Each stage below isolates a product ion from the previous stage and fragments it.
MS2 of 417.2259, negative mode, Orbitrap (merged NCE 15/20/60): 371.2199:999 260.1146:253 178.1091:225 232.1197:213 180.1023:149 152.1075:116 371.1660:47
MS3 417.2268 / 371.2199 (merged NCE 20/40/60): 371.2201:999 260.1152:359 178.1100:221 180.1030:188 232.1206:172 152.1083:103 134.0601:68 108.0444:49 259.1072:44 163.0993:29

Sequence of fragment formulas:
C20H29N6O4-, minus CH2O2 gives C19H27N6O2-
- Which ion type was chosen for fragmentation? [M+HCOO]-
- Which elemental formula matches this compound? C19H28N6O2
- Annotated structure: O=C(Nc1cnc(N2CCNCC2)nc1)C1CC(=O)N(C2CCCCC2)C1
